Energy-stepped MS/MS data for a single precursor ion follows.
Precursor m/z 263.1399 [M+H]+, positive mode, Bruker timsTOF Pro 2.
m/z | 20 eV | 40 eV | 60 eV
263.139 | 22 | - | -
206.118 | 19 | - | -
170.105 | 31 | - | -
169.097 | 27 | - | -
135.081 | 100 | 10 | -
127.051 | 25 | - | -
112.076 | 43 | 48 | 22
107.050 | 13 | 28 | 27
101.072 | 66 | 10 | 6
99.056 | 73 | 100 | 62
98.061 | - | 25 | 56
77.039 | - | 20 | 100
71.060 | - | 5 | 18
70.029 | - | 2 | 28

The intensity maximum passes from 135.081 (C9H11O+) at low energy to 77.039 (C6H5+) at high energy.
1. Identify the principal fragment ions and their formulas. 206.118 C12H16NO2+; 170.105 C8H14N2O2+; 169.097 C8H13N2O2+; 135.081 C9H11O+; 127.051 C5H7N2O2+; 112.076 C6H10NO+; 107.050 C7H7O+; 101.072 C4H9N2O+
2. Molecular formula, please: C14H18N2O3
3. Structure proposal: CCC(Oc1ccccc1)C(=O)N1CCNC(=O)C1
